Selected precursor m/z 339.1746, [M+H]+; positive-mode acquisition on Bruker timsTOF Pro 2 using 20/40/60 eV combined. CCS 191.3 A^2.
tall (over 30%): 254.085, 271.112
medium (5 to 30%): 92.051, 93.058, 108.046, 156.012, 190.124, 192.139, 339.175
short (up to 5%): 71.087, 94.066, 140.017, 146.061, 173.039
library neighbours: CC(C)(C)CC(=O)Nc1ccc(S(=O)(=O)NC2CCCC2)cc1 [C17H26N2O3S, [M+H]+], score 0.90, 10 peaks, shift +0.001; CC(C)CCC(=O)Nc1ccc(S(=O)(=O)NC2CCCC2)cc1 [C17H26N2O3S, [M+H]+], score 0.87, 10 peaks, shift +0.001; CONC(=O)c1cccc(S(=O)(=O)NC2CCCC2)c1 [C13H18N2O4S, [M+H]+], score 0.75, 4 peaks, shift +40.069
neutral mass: 338.1664
candidate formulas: C17H23F5O (+1.2 ppm), C17H26N2O3S (+2.7 ppm), C9H23ClN10O2 (-6.1 ppm), C14H28Cl2N4O (+9.8 ppm); 43 CHNOPSFCl formulas within 10 ppm
formula: C17H26N2O3S
fragments: 271.112 C12H19N2O3S+, 254.085 C12H16NO3S+, 156.012 C6H6NO2S+, 93.058 C6H7N+, 92.051 C6H6N+
rdbe: 6
name: N-[4-(cyclopentylsulfamoyl)phenyl]-2-ethylbutanamide
smiles: CCC(CC)C(=O)Nc1ccc(S(=O)(=O)NC2CCCC2)cc1
